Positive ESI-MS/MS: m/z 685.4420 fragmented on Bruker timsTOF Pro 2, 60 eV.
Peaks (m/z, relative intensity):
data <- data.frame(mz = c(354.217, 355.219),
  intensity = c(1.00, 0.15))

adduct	[2M+Na]+
formula	C19H29N3O2
rdbe	7
groups	amide, lactam, aniline nitrogen, benzene ring
smiles	CCN(c1ccc(C(=O)NC(C)CN2CCCC2=O)cc1)C(C)C
